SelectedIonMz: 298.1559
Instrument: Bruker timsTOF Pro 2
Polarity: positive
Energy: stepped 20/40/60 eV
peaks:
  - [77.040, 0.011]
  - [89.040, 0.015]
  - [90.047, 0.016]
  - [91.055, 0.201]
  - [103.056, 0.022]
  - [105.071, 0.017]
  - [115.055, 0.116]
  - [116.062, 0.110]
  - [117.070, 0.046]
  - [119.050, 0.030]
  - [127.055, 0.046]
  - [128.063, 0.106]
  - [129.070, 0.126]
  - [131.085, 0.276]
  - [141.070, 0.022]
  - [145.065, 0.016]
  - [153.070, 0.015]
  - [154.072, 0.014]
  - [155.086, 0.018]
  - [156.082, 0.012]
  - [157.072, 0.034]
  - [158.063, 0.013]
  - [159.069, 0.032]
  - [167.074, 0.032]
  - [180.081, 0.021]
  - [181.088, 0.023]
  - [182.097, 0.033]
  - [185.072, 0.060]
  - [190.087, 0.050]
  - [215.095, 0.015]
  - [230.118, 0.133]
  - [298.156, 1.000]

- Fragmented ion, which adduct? [M+H]+
- What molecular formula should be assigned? C17H19N3O2
- Annotate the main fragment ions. 230.118 C14H16NO2+, 185.072 C11H9N2O+, 91.055 C7H7+
- Canonical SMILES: O=C(c1cccc(Cn2ccnc2)c1)N(C1CC1)C1COC1
